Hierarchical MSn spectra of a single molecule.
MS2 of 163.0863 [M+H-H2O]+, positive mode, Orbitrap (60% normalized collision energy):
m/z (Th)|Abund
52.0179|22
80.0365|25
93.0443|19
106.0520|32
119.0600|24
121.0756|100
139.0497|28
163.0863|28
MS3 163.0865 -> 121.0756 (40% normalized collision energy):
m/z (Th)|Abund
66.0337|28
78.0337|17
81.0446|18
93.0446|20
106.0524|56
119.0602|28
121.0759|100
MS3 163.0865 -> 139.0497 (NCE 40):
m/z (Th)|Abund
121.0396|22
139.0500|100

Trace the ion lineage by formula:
C9H11N2O+ -(C2H2O)-> C7H9N2+
Provide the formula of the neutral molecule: C9H12N2O2. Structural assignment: CC1CCCc2ncc(C(=O)O)n21.
